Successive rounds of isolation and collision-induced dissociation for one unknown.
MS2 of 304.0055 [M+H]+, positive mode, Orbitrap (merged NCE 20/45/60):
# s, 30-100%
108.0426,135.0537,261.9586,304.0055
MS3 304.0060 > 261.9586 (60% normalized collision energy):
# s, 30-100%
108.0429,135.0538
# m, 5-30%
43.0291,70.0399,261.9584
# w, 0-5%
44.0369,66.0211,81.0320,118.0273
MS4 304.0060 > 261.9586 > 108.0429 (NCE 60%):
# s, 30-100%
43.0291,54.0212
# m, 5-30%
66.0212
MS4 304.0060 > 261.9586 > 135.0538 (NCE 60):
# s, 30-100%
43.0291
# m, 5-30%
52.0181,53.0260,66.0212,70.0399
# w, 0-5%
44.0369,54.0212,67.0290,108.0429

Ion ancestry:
C8H11IN5+ -(C3H6)-> C5H5IN5+ -(I)-> C5H5N5+
Give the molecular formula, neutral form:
C8H10IN5
Connectivity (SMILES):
CC(C)n1nc(I)c2c(N)ncnc21
